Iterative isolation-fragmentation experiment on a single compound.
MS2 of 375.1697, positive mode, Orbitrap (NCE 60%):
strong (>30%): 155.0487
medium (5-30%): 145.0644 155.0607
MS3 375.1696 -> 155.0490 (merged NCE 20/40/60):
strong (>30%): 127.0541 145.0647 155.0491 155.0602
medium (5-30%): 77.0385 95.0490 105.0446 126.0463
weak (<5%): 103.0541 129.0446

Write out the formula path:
C23H23N2O3+ -(C12H16N2O2)-> C11H7O+
Precursor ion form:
[M+H]+
Determine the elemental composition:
C23H22N2O3
Candidate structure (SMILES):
COc1cc(NC(=O)c2cccc3ccccc23)ccc1N1CCCCC1=O
